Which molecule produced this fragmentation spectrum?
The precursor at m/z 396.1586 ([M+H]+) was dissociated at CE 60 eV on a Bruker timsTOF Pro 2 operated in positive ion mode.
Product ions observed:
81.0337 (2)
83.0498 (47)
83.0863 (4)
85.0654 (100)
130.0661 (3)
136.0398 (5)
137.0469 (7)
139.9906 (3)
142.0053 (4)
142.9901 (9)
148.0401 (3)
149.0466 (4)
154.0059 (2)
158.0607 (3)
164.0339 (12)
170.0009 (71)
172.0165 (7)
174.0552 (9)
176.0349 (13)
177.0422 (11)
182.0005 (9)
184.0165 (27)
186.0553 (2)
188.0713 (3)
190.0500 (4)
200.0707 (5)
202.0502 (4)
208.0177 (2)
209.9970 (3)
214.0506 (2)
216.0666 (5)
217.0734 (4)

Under [M+H]+, neutral M equals 396.1586 - 1.0073 = 395.1513 Da.
Only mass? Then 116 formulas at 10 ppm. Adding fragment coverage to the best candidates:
C16H19F2N7O3 -1.1 ppm, 99%
C17H23FN5O3P -2.4 ppm, 99%
C18H23ClFN5O2 -2.8 ppm, 100%
C20H26ClNO5 +3.5 ppm, 99%
C18H23ClFN5O2 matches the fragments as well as C20H26ClNO5; still, the formula is C20H26ClNO5 (+3.5 ppm, RDBE 8).
Product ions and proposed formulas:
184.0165 C8H7ClNO2+, loss of C12H20O3
176.0349 C9H6NO3+, loss of C11H21ClO2
170.0009 C7H5ClNO2+, loss of C13H22O3
85.0654 C5H9O+, loss of C15H18ClNO4
83.0498 C5H7O+, loss of C15H20ClNO4
Thus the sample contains N-(6-chloro-1,3-dioxaindan-5-yl)-N-cyclohexyl-2-methoxy-2-(oxolan-3-yl)acetamide (C20H26ClNO5), drawn as COC(C(=O)N(c1cc2c(cc1Cl)OCO2)C1CCCCC1)C1CCOC1.
